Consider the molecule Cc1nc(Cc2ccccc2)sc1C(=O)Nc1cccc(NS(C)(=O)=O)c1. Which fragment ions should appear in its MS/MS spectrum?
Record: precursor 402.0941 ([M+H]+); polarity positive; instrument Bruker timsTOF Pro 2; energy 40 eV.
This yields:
188.0535 108 C11H10NS+
190.0659 38
215.0403 25 C12H9NOS+
216.0486 999 C12H10NOS+
218.0455 58
294.1062 22 C17H16N3S+
323.1088 51 C18H17N3OS+
402.0940 50 C19H20N3O3S2+
CCS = 184.8
